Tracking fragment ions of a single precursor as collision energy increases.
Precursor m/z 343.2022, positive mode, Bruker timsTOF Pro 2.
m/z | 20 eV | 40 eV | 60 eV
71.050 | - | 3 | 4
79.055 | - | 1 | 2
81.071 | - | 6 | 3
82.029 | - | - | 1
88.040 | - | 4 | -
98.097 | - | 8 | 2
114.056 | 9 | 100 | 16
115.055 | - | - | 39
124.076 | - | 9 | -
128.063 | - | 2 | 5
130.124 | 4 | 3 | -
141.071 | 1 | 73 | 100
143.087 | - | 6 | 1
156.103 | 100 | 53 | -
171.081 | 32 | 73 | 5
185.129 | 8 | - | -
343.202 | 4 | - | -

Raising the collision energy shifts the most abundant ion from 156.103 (C8H14NO2+) to 141.071 (C11H9+).
Adduct: [M+H]+
Formula: C20H26N2O3
Smiles: COc1ccc2ccccc2c1CNC(=O)N1CCC(OC)CC1C
